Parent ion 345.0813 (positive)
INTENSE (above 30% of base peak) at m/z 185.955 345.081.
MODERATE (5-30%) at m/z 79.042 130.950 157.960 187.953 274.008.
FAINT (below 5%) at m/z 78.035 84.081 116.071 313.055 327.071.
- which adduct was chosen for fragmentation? [M+H]+
- Give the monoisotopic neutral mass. 344.0736
- Chemical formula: C14H21BrN2O3
- Interpreted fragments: 327.071 C14H20BrN2O2+; 313.055 C13H18BrN2O2+; 274.008 C10H13BrNO3+; 185.955 C6H5BrNO+; 157.960 C5H5BrN+; 79.042 C5H5N+; 78.035 C5H4N+
- Groups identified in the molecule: amide; methoxy; morpholine; aryl bromide
- SMILES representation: COCC1CN(C(=O)c2cc(Br)cn2C)CC(C)(C)O1
- Which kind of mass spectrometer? Bruker timsTOF Pro 2
- Collision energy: 20/40/60 eV combined
- Collision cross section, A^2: 169.0
